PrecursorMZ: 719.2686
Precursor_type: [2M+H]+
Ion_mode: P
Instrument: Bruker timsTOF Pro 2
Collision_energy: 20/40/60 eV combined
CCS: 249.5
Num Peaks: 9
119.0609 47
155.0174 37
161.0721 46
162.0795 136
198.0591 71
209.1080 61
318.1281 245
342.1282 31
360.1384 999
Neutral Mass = 359.1304
Formula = C18H21N3O3S
Precursor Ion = C36H43N6O6S2+
Rdbe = 10
Smiles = CN(C)S(=O)(=O)c1cccc(CN2CCC(=O)Nc3ccccc32)c1
